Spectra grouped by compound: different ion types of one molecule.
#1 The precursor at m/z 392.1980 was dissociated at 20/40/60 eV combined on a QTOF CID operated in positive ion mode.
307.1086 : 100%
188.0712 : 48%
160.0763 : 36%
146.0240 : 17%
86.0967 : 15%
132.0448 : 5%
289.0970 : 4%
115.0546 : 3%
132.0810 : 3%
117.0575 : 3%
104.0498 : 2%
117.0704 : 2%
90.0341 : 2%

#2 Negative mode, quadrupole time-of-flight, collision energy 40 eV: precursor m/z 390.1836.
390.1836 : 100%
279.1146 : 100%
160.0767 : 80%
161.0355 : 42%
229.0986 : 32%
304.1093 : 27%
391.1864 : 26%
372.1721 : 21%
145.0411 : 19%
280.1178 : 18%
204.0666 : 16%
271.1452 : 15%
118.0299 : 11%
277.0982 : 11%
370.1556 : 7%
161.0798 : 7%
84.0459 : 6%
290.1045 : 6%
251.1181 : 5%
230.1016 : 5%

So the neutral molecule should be 391.1907 from 392.1980 as [M+H]+, 391.1909 from 390.1836 as [M-H]-.
1. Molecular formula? C23H25N3O3
2. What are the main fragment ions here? from the [M-H]- precursor, 304.1093 C18H14N3O2-, 279.1146 C17H15N2O2-, 229.0986 C13H13N2O2-, 161.0355 C8H5N2O2-, 160.0767 C10H10NO-
3. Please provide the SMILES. O=C(NC1CCCC1)c1ccccc1NC(=O)c1cccc(N2CCCC2=O)c1
